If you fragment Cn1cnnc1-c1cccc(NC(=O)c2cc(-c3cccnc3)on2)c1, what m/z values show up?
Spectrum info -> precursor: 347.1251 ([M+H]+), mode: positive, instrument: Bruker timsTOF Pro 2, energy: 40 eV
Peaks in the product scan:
masses = { 147.056,147.080,160.051,174.091,201.078,347.126 };
heights = { 7,2,3,15,100,2 };
